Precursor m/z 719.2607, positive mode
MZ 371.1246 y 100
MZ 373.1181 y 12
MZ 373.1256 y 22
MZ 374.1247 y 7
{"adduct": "[2M+Na]+", "formula": "C17H21ClN4O2", "precursor_ion": "C34H42Cl2N8NaO4+", "fragments": "371.1246 C17H21ClN4NaO2+", "instrument": "Bruker timsTOF Pro 2", "collision_energy": "20 eV", "ccs": "272.1"}
